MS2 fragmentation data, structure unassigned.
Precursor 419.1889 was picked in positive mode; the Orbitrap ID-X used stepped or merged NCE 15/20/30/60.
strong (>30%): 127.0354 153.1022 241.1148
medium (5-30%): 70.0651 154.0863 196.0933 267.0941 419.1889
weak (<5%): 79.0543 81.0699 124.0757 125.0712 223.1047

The [M+H]+ assignment implies a neutral mass of 419.1889 - 1.0073 = 418.1816 Da.
The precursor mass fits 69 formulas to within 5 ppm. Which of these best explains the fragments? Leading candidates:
C21H24F2N4O3 -0.1 ppm, 100%
C15H26N6O8 +1.0 ppm, 100%
C16H30N6O3S2 -1.1 ppm, 100%
C16H22N10O4 -2.2 ppm, 100%
Fragment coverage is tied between C21H24F2N4O3 and C15H26N6O8; the assignment is C21H24F2N4O3 (-0.1 ppm, RDBE 11).
Product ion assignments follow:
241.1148 C12H15F2N2O+, loss of C9H10N2O2
196.0933 C11H12F2N+, loss of C10H13N3O3
153.1022 C8H13N2O+, loss of C13H12F2N2O2
127.0354 C7H5F2+, loss of C14H20N4O3
70.0651 C4H8N+, loss of C17H17F2N3O3
Bond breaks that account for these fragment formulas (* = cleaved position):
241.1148 *NC1CCCN(Cc2ccc(F)cc2F)C1=O
153.1022 *NCc1noc2c1CCCC2
127.0354 *Cc1ccc(F)cc1F
The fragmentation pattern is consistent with O=C(NCc1noc2c1CCCC2)NC1CCCN(Cc2ccc(F)cc2F)C1=O, formula C21H24F2N4O3.
